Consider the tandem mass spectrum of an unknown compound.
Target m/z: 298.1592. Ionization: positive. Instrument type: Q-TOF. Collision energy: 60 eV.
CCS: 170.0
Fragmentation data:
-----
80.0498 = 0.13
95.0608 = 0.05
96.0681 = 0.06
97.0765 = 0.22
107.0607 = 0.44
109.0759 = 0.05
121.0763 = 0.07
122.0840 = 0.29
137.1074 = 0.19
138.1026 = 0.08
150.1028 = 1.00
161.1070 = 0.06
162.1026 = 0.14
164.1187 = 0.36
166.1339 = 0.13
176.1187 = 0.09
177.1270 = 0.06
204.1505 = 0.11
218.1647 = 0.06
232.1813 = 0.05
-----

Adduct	[M+H]+
Formula	C14H23N3O2S
Smiles	CCc1cc(N2CCC(C)(C)S(=O)(=O)CC2)nc(C)n1
